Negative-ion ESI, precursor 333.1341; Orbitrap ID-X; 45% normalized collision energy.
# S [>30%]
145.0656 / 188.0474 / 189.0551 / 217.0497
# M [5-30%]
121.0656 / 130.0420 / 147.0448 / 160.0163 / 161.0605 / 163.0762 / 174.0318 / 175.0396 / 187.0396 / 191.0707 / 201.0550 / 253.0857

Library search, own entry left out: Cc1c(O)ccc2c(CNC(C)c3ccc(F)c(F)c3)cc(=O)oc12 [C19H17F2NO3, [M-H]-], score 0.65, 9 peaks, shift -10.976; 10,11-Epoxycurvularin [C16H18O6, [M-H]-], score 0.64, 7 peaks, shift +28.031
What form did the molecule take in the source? [M-H]-
Anyone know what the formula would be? C18H22O6
What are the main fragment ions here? 253.0857 C16H13O3-
Compound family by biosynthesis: Polyketides > Macrolides
Identify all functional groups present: lactone; phenol; alcohol; benzene ring
Translate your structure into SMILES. CC1CC=CC(O)C(O)CCC=Cc2cc(O)cc(O)c2C(=O)O1
Which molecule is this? aigialomycin D
Organisms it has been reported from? Melia azedarach, Aigialus parvus
